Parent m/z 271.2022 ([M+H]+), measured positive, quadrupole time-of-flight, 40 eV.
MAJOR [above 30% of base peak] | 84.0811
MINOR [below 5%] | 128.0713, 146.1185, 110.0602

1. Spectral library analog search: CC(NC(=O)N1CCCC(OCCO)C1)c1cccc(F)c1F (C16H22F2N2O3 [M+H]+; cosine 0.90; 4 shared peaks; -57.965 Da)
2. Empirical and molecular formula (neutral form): C14H26N2O3
3. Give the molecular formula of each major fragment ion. 128.0713 C6H10NO2+, 84.0811 C5H10N+
4. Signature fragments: 84.0811 = tetrahydropyridinium (piperidine type)
5. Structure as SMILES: CC1(CNC(=O)N2CCCC(OCCO)C2)CCC1
